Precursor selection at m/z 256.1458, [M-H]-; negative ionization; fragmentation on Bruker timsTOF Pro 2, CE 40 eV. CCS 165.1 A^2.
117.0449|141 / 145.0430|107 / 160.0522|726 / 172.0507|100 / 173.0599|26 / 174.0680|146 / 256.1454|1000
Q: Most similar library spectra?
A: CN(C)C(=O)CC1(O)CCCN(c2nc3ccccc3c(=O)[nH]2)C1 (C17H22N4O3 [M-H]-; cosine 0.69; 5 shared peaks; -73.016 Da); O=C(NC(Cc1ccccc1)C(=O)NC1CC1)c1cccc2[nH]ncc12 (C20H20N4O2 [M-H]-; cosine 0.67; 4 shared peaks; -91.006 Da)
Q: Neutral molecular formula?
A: C15H19N3O
Q: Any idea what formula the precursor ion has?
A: C15H18N3O-
Q: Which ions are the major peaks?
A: 174.0680 C9H8N3O-; 160.0522 C8H6N3O-; 117.0449 C7H5N2-
Q: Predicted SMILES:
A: CC1CCCN(c2nc3ccccc3c(=O)[nH]2)CC1
